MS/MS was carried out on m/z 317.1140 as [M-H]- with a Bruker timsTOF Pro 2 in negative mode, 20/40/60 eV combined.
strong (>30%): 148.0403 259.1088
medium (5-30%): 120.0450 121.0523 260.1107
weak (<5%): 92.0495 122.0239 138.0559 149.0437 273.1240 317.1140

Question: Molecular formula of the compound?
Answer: C16H18N2O5
Question: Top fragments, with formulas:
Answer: 259.1088 C14H15N2O3-, 148.0403 C8H6NO2-, 120.0450 C7H6NO-, 92.0495 C6H6N-
Question: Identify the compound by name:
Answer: 2-{4-[2-(3,5-dimethyl-1,2-oxazol-4-yl)acetamido]-3-methylphenoxy}acetic acid
Question: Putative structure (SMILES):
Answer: Cc1cc(OCC(=O)O)ccc1NC(=O)Cc1c(C)noc1C
